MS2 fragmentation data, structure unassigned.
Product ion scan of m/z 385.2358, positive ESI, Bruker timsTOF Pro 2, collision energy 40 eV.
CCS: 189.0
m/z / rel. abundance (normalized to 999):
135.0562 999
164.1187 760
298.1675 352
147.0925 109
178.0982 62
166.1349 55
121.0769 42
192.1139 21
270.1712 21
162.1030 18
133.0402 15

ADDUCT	[M+H]+
NEUTRAL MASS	384.2274
PRECURSOR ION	C20H29N6O2+
FRAGMENTS	298.1675 C16H20N5O+, 164.1187 C9H14N3+, 135.0562 C7H7N2O+
FORMULA	C20H28N6O2
SMILES	O=C(c1n[nH]c2c1CCC2)N1CCCC(c2[nH]ncc2CN2CCOCC2)C1
NAME	4-{[5-(1-{1H,4H,5H,6H-cyclopenta[c]pyrazole-3-carbonyl}piperidin-3-yl)-1H-pyrazol-4-yl]methyl}morpholine
